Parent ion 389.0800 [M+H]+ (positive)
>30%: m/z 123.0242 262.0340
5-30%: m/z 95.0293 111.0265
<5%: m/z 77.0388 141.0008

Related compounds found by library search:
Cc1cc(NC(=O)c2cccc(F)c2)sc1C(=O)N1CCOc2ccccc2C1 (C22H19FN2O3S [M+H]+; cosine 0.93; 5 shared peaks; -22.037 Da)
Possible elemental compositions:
C16H10F2N6O4 (-1.1 ppm), C13H19F2O9P (-1.9 ppm), C19H17FN2O2S2 (+3.0 ppm), C11H13FN8O5S (+3.5 ppm), C11H20Cl2FN6O2P (-4.9 ppm); 208 CHNOPSFCl formulas within 10 ppm
Elemental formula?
C19H17FN2O2S2
Peak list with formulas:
262.0340 C13H9FNO2S+; 123.0242 C7H4FO+; 111.0265 C6H7S+; 95.0293 C6H4F+
Calc. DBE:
12
Connectivity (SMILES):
Cc1cc(NC(=O)c2cccc(F)c2)sc1C(=O)NCCc1cccs1
Which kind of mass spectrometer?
Bruker timsTOF Pro 2
Energy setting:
40 eV
CCS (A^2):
194.0
